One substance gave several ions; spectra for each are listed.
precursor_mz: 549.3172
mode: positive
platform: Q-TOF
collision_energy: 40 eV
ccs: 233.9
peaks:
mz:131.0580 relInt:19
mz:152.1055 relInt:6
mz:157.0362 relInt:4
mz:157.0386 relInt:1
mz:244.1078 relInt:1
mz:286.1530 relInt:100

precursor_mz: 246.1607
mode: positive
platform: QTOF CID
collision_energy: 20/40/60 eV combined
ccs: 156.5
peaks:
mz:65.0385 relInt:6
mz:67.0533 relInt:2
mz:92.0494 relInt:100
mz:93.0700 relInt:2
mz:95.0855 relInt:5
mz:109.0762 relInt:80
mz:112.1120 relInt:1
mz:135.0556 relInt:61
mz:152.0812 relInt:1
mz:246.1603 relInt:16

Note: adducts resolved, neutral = 263.1640 from 549.3172 as [2M+Na]+; 263.1640 from 246.1607 as [M+H-H2O]+.
formula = C14H21N3O2
fragments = from the [M+H-H2O]+ precursor, 135.0556 C7H7N2O+, 109.0762 C6H9N2+, 95.0855 C7H11+, 92.0494 C6H6N+, 65.0385 C5H5+
smiles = c1cccc(CNC(=O)NCC2(O)CCCCC2)n1
